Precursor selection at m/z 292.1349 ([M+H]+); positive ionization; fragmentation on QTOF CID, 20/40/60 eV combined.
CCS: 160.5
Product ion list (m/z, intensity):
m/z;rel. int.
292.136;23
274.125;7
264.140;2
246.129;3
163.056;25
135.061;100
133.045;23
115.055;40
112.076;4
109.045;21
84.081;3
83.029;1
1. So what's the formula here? C16H18FNO3
2. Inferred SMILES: O=C(O)C1CCCN(C(=O)C2(c3ccccc3F)CC2)C1
